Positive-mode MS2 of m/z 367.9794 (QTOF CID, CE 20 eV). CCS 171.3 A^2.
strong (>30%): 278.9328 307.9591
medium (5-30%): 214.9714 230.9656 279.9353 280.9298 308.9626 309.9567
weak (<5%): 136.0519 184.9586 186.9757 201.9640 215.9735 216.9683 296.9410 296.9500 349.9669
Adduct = [M+H]+
Neutral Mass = 366.9725
Formula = C11H14BrNO6S
Precursor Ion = C11H15BrNO6S+
Neutral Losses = C2H4O2 (acetic acid) to 307.9591
Name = 3-(4-bromo-2,5-dimethoxybenzenesulfonamido)propanoic acid
Smiles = COc1cc(S(=O)(=O)NCCC(=O)O)c(OC)cc1Br
